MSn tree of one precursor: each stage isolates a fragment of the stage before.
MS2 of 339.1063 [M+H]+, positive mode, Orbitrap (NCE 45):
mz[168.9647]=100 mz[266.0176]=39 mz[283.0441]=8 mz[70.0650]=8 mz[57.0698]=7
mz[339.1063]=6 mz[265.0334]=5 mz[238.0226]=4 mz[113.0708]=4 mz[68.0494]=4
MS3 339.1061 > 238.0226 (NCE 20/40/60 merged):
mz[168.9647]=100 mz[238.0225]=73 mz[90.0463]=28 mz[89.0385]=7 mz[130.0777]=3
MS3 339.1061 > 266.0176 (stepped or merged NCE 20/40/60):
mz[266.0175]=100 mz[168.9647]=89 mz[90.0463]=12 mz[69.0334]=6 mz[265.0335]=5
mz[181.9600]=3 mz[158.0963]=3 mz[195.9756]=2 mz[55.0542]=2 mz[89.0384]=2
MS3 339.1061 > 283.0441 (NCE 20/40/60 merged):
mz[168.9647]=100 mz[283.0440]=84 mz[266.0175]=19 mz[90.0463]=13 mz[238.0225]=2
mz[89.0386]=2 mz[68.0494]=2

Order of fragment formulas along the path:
C16H24BrN2O+ -(C5H11NO)-> C11H13BrN+
C16H24BrN2O+ -(C4H11N)-> C12H13BrNO+
C16H24BrN2O+ -(C4H8)-> C12H16BrN2O+
{"formula": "C16H23BrN2O", "smiles": "CC(C)(C)NC(=O)C1CCN(Cc2ccccc2Br)C1", "name": "1-[(2-bromophenyl)methyl]-N-tert-butylpyrrolidine-3-carboxamide"}
